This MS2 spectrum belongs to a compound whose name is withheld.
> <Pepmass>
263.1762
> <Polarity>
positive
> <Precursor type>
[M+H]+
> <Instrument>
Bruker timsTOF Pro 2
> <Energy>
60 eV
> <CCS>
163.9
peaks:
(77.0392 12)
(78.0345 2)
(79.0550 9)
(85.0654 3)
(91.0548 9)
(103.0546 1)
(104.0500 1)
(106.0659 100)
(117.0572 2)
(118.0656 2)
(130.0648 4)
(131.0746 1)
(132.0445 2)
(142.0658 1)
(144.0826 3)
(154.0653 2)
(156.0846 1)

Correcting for [M+H]+, the parent compound comes out at 263.1762 - 1.0073 = 262.1689 Da.
Entry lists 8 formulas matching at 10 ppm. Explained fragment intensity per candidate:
C8H22N8S +0.4 ppm, 6%
C12H23FN2O3 -1.3 ppm, 82%
C15H22N2O2 +3.0 ppm, 97%
C8H19FN8O +8.9 ppm, 86%
The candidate C15H22N2O2 wins on explained fragment intensity; error +3.0 ppm, RDBE 6.
Consistent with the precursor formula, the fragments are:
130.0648 C9H8N+, loss of C6H15NO2
106.0659 C7H8N+, loss of C8H15NO2
91.0548 C7H7+, loss of C8H16N2O2; benzyl/tropylium
79.0550 C6H7+, loss of C9H16N2O2
77.0392 C6H5+, loss of C9H18N2O2; phenyl
Suggested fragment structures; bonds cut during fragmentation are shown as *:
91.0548 *Cc1ccccc1*
79.0550 *c1ccccc1*
77.0392 *c1ccccc1*
Confirmed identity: N-{2-[(ethylamino)methyl]phenyl}oxane-4-carboxamide, C15H22N2O2, CCNCc1ccccc1NC(=O)C1CCOCC1
